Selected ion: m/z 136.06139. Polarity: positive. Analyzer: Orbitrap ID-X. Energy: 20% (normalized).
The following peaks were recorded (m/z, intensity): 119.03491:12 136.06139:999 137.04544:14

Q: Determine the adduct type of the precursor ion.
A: [M+H]+
Q: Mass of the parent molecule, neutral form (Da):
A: 135.0545
Q: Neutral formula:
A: C5H5N5
Q: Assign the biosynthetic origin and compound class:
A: Alkaloids > Pseudoalkaloids
Q: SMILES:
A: Nc1ncnc2nc[nH]c12
Q: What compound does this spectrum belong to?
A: adenine
Q: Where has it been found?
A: Homo sapiens, Escherichia coli, Caenorhabditis elegans, among others
